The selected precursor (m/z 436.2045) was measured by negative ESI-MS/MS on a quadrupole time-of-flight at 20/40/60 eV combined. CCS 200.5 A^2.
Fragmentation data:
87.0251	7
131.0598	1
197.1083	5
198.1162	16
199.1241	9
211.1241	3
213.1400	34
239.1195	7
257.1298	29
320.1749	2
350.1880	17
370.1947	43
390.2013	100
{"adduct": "[M+HCOO]-", "precursor_ion": "C22H28F2N3O4-", "formula": "C21H27F2N3O2", "rdbe": "9", "smiles": "O=C(Cn1c(C2CCCCC2)nc2ccccc21)N1CCOCC1CC(F)F"}
